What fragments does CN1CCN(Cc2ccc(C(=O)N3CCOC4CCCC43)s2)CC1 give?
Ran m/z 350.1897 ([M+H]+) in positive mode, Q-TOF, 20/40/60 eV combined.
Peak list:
350.190 34
250.090 100
222.095 6
166.033 4
126.092 12
99.092 2
97.011 70
CCS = 193.5
